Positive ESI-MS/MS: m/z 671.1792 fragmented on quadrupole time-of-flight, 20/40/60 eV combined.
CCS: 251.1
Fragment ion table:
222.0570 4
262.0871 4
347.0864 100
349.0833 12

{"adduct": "[2M+Na]+", "formula": "C15H20N2O2S2", "fragments": "262.0871 C12H17NNaO2S+; 222.0570 C9H13NNaO2S+", "groups": "sulfonamide; benzene ring; thiazole", "smiles": "O=S(=O)(NC(C)(C)c1nccs1)c1c(C)cc(C)cc1C"}
